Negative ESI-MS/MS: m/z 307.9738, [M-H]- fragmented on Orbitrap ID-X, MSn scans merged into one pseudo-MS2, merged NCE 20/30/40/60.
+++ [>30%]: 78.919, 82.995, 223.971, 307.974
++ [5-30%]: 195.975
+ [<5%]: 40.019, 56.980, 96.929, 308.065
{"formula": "C13H12BrNOS", "precursor_ion": "C13H11BrNOS-", "smiles": "CC(NC(=O)c1cccs1)c1ccc(Br)cc1"}
